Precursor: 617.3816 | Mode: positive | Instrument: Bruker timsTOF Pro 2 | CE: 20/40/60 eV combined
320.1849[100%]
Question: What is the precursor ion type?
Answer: [2M+Na]+
Question: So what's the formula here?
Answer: C17H23N5
